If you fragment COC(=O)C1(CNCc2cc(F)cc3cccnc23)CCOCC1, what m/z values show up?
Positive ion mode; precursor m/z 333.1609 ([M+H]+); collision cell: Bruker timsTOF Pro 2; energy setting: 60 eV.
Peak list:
high (above 30% of base peak): 160.0566 [C10H7FN+]. mid (5-30%): 133.0458; 134.0419; 140.0504; 159.0488 [C10H6FN+].
